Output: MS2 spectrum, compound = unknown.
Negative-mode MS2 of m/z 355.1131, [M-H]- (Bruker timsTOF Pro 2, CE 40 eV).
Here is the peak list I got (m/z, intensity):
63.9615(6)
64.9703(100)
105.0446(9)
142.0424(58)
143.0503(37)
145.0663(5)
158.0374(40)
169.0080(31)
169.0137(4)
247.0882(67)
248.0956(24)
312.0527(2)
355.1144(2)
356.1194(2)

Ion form [M-H]-; neutral M computed as 355.1131 + 1.0073 = 356.1204.
Taking C19H20N2O3S from the 99 candidates at 10 ppm (+2.6 ppm error, RDBE 11).
Major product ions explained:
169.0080 C6H5N2O2S-, loss of C13H14O
145.0663 C10H9O-, loss of C9H10N2O2S
143.0503 C10H7O-, loss of C9H12N2O2S
142.0424 C10H6O-, loss of C9H13N2O2S
105.0446 C6H5N2-, loss of C13H14O3S
64.9703 HO2S-, loss of C19H18N2O
63.9615 O2S-, loss of C19H19N2O
All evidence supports C19H20N2O3S with the connectivity CCCOc1ccc(S(=O)(=O)NCc2cccnc2)c2ccccc12.
